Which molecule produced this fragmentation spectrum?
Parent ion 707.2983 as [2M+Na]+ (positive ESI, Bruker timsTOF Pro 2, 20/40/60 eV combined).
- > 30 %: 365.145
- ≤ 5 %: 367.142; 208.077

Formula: C15H26N4OS2
Smiles: CCC1CCCCN1C(=O)CSc1nnc(NCC(C)C)s1
